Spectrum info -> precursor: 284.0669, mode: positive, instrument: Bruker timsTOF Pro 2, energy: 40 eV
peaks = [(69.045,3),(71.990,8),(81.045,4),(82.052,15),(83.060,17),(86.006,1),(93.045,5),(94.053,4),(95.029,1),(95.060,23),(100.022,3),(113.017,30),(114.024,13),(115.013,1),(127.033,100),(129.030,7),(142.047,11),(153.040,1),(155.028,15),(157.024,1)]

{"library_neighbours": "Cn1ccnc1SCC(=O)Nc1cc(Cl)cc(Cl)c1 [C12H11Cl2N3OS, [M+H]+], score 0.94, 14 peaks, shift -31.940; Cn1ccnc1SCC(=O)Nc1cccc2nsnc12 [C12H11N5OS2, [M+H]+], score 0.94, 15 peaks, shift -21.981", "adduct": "[M+H]+", "neutral_mass": "283.0591", "formula": "C12H11F2N3OS", "rdbe": "8", "smiles": "Cn1ccnc1SCC(=O)Nc1c(F)cccc1F"}
